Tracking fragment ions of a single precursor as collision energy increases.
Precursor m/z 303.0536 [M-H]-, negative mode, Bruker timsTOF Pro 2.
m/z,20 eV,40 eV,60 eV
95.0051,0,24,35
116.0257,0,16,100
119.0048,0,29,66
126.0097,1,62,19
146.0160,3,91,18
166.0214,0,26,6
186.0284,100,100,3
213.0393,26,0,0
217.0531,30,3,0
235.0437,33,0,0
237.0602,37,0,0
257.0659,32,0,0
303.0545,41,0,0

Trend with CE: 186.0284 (C7H3F3N3-) dominant early, 116.0257 (C6H2N3-) dominant late.
- Best-fit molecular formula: C11H11F3N4OS
- Proposed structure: CSCC(=O)NCc1nnc2ccc(C(F)(F)F)cn12
